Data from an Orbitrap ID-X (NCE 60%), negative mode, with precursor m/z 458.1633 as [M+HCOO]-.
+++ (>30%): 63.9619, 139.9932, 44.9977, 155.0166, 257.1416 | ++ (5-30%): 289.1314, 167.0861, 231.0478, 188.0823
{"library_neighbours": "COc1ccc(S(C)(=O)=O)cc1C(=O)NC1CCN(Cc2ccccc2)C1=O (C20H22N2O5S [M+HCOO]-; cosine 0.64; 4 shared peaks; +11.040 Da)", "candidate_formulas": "C23H27NO4S (-2.4 ppm), C12H28F4N5O2PS (+3.3 ppm), C22H25FN3O2P (-4.2 ppm); 62 CHNOPSFCl formulas within 5 ppm", "formula": "C23H27NO4S", "smiles": "CC1(CNC(=O)c2cccc(S(=O)(=O)Cc3ccccc3)c2)CCOC1C1CC1"}
